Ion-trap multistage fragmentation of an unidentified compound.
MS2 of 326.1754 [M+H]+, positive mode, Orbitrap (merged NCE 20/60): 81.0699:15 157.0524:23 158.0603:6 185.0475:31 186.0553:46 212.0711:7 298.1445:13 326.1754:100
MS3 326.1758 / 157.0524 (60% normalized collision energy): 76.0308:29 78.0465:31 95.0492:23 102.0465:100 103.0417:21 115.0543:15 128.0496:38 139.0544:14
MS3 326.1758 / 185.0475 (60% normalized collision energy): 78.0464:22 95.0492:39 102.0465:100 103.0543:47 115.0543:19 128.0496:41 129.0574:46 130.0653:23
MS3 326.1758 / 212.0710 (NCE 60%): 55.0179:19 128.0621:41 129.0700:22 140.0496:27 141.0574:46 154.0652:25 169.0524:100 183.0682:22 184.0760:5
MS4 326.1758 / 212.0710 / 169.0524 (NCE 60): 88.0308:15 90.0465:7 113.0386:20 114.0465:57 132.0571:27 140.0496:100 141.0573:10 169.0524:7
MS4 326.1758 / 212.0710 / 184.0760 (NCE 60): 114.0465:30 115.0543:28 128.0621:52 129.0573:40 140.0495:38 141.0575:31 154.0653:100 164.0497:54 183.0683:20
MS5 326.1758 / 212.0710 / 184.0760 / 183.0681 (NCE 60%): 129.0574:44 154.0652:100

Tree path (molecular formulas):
C20H24NO3+, minus C10H17O2 gives C10H7NO+
C20H24NO3+, minus C9H17O gives C11H7NO2+
C20H24NO3+, minus C7H14O gives C13H10NO2+, minus C2H3O gives C11H7NO+
C20H24NO3+, minus C7H14O gives C13H10NO2+, minus CO gives C12H10NO+, minus H gives C12H9NO+
Formula	C20H23NO3
Class	Quinolines and derivatives / Quinolones and derivatives
Smiles	COC1CCC(C(=O)c2ccc3nc4c(cc3c2)CCCO4)CC1
